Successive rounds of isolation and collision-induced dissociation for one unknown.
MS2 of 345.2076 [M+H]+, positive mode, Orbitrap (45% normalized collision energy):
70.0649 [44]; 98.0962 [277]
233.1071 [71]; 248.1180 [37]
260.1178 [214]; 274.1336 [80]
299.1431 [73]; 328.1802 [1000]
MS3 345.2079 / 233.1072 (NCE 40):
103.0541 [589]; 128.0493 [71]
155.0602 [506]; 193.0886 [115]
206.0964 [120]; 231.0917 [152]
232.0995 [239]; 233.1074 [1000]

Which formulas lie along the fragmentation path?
C22H25N4+, minus C6H12N2 gives C16H13N2+
formula: C22H24N4
smiles: NCC1CCN(c2cnc(-c3ccccc3)c(-c3ccccc3)n2)CC1
name: 1-(5,6-DIPHENYL-2-PYRAZINYL)-4-PIPERIDINEMETHANAMINE
